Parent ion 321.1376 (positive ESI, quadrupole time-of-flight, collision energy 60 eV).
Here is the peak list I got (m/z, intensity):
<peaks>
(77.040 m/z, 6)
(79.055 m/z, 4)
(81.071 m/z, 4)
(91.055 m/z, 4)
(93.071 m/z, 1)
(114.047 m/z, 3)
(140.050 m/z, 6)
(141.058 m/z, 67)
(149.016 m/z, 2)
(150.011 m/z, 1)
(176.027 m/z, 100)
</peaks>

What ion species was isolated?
[M+H]+
Anyone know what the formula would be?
C17H21ClN2O2
Molecular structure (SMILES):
OCCC1(NCc2cc(Cl)cc3cccnc23)CCOCC1
